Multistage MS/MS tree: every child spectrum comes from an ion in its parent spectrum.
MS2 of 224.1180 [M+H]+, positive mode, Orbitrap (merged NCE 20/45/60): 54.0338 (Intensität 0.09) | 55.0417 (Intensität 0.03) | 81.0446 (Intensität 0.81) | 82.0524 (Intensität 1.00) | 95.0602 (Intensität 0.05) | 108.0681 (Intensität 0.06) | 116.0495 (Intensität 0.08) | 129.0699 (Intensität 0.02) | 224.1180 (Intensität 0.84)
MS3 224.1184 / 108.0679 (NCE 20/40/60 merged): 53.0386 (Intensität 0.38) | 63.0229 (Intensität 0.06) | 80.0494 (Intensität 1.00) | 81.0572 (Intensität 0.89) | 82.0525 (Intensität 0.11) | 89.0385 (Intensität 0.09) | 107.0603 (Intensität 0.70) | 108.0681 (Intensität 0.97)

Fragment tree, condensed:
C14H14N3+, minus C8H6N gives C6H8N2+
Q: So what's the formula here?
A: C14H13N3
Q: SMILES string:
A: N#Cc1ccc(C2CCCc3cncn32)cc1
Q: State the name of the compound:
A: Fadrozole
